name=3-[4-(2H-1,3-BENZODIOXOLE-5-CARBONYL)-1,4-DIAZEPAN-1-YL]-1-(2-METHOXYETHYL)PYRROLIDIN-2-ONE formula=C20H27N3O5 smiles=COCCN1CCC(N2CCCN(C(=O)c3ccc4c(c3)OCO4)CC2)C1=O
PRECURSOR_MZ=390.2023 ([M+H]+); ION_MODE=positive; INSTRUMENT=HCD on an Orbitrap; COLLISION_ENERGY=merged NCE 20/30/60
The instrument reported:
BIG PEAKS: 149.0230; 390.2023. MID-SIZE PEAKS: 121.0280; 206.0811; 275.1392. SMALL PEAKS: 88.0754; 199.1439; 218.0810; 224.1758; 240.1707.
